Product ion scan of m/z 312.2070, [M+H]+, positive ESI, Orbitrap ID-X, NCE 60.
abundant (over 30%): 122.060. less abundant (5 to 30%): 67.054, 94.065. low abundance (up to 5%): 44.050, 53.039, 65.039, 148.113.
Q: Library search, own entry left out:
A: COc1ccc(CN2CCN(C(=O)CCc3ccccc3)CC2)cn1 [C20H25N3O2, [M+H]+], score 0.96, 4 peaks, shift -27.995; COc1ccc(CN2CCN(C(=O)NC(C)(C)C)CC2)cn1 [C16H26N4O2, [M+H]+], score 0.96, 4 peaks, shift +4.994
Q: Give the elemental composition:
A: C19H25N3O
Q: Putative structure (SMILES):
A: CCc1ccc(C2CN(C(=O)c3cc(C)[nH]c3C)CCN2)cc1
